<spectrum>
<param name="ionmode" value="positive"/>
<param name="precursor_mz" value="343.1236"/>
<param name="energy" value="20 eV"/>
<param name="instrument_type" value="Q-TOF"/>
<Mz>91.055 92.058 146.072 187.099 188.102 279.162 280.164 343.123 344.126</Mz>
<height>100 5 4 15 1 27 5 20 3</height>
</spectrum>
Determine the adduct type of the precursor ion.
[M+H]+
Formula:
C17H18N4O2S
Structure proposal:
c1cnc(N2CCN(S(=O)(=O)Cc3ccccc3)CC2)cc1C#N
